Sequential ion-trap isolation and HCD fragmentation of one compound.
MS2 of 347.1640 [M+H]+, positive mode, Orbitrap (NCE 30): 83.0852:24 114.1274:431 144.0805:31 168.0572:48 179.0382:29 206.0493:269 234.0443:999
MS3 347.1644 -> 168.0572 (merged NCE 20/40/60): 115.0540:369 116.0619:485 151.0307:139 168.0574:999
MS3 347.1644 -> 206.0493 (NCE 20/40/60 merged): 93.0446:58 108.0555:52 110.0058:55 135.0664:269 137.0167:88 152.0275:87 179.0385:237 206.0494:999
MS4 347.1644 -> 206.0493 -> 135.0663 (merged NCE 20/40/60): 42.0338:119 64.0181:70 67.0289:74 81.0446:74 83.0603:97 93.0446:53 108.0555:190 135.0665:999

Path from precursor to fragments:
C16H23N6OS+ -(C8H15NO)-> C8H8N5S+
{"formula": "C16H22N6OS", "smiles": "n12ncnc1sc(C(c1cnn(C)c1)N(C)C1CCCCC1)c2O"}
